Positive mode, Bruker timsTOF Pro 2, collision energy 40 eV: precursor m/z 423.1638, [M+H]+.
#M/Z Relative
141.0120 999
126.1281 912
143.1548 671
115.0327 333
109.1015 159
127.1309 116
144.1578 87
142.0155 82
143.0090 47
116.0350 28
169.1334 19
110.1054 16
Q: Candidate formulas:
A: C16H26F4O8 (+0.3 ppm), C18H26N6O2S2 (+1.6 ppm), C20H33Cl2O3P (+4.9 ppm), C17H25F3N4O3S (-8.1 ppm); 191 CHNOPSFCl formulas within 10 ppm
Q: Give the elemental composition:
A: C18H26N6O2S2
Q: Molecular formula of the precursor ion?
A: C18H27N6O2S2+
Q: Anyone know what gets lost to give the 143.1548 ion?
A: C10H8N4O2S2
Q: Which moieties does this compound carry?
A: urea; thiazole
Q: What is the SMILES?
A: Cc1csc(NC(=O)NCC2CCCC(CNC(=O)Nc3nc(C)cs3)C2)n1
